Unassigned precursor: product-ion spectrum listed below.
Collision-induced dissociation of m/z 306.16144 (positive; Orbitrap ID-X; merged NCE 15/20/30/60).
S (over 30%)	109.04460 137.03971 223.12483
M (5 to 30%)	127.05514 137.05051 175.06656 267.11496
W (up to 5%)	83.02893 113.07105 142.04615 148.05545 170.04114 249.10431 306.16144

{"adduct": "[M+H]+", "neutral_mass": "305.1540", "precursor_ion": "C16H21FN3O2+", "fragments": "223.12483 C12H16FN2O+; 175.06656 C10H8FN2+; 137.03971 C8H6FO+; 113.07105 C5H9N2O+; 109.04460 C7H6F+", "diagnostic_ions": "109.04460 = fluorobenzyl", "formula": "C16H20FN3O2", "rdbe": "8", "groups": "amide, urea, benzene ring, piperazine, aryl fluoride", "smiles": "Cc1ccc(C(=O)N2CCN(C(=O)NC3CC3)CC2)cc1F", "name": "N-cyclopropyl-4-(3-fluoro-4-methylbenzoyl)piperazine-1-carboxamide"}
